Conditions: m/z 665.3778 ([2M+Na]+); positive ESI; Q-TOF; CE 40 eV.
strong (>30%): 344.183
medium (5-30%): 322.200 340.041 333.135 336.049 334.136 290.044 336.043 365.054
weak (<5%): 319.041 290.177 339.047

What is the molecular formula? C18H27NO4. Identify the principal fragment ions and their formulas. 344.183 C18H27NNaO4+; 290.177 C17H24NO3+. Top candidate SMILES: c1c(C)cc(C)c(C)c1OCCC(=O)N1CC(OC)CC1CO.
